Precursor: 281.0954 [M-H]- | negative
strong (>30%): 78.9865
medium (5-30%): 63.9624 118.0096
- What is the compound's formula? C13H18N2O3S
- Substructures: amide, sulfone, pyridine
- Compound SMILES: CC(NC(=O)C1(S(C)(=O)=O)CCC1)c1cccnc1
- MS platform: Bruker timsTOF Pro 2
- CE: 60 eV
- CCS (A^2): 163.6
